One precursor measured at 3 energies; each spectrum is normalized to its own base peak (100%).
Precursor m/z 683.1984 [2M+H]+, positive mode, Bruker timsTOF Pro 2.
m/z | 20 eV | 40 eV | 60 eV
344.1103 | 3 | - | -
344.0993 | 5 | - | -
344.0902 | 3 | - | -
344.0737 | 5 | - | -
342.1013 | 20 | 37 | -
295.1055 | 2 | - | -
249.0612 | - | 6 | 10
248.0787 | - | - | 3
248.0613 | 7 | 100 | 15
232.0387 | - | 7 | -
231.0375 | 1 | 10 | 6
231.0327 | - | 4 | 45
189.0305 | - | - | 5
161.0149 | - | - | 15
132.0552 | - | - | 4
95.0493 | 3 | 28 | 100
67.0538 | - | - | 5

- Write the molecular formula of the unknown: C16H15N5O2S
- Molecular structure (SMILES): CC(NC(=O)CSc1nnc2[nH]c3ccccc3n12)c1ccco1
